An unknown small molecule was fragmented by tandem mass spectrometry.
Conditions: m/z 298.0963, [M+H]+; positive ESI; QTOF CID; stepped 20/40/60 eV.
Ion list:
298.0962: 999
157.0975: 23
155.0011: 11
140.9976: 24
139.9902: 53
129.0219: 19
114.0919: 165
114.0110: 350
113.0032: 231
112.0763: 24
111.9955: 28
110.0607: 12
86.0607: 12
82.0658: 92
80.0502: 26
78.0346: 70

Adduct [M+H]+ -> M = 298.0963 - 1.0073 = 297.0890 Da
Of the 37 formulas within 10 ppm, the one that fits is C13H16ClN3O3 (+3.4 ppm, RDBE 7).
MS2 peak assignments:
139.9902 C6H3ClNO+, loss of C7H14N2O2
114.0919 C6H12NO+, loss of C7H5ClN2O2
114.0110 C5H5ClN+, loss of C8H12N2O3
82.0658 C5H8N+, loss of C8H9ClN2O3
78.0346 C5H4N+, loss of C8H13ClN2O3
The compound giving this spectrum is 1-(3-chloropyridine-4-carbonyl)-2-(methoxymethyl)pyrrolidine-2-carboxamide, C13H16ClN3O3, SMILES COCC1(C(N)=O)CCCN1C(=O)c1ccncc1Cl.
